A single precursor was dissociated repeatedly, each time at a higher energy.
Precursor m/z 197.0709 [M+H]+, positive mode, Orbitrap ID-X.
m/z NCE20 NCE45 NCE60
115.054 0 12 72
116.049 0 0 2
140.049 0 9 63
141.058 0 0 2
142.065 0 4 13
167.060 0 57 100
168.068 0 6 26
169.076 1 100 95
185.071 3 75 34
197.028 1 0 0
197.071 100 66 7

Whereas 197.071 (C12H9N2O+) is the most intense fragment under gentle conditions, 167.060 (C11H7N2+) prevails under harsh ones.
FORMULA: C12H8N2O
CLASS: Alkaloids and derivatives / Harmala alkaloids
SMILES: c1(C=O)nccc2c1[nH]c1ccccc12
NAME: 9H-pyrido[3,4-b]indole-1-carbaldehyde
MAIN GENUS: Picrasma
